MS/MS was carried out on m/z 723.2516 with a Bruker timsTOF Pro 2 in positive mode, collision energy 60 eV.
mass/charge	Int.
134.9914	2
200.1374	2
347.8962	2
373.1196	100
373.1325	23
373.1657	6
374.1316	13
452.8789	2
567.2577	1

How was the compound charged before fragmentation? [2M+Na]+. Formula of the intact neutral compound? C17H20ClFN4O.
